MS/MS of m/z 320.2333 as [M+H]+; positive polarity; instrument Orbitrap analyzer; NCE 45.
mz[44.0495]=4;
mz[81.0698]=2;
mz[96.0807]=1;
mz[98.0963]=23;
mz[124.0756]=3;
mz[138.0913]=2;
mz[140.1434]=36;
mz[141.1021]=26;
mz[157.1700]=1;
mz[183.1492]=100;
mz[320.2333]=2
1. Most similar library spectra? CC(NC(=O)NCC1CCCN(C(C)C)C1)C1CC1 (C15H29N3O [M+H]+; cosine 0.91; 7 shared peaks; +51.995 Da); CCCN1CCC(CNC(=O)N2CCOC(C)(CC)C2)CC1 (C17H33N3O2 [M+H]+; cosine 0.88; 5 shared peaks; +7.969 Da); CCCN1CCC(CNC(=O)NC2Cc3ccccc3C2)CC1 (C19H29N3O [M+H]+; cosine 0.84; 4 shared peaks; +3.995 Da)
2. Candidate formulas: C18H29N3O2 (+0.1 ppm), C11H29N9S (-2.0 ppm), C11H26FN9O (+5.0 ppm); 5 CHNOPSFCl formulas within 5 ppm
3. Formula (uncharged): C18H29N3O2
4. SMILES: CC(C)N1CCC(CNC(=O)NCCOc2ccccc2)CC1
